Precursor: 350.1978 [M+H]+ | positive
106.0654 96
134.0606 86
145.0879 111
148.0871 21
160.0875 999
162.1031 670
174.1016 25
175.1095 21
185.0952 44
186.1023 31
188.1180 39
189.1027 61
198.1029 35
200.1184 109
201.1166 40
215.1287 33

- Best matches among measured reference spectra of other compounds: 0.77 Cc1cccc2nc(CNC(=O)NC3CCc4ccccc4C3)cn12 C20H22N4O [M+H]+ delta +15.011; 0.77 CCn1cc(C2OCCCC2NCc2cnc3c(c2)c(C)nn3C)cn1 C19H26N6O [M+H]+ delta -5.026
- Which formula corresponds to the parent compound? C20H23N5O
- Candidate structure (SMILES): c1nc2c(cc1CN(Cc1ccc(C(N)=O)cc1)C1CC1)c(C)nn2C
- Putative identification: 4-{[cyclopropyl({1,3-dimethyl-1H-pyrazolo[3,4-b]pyridin-5-yl}methyl)amino]methyl}benzamide
- MS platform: Bruker timsTOF Pro 2
- Which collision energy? 40 eV
- CCS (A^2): 176.6
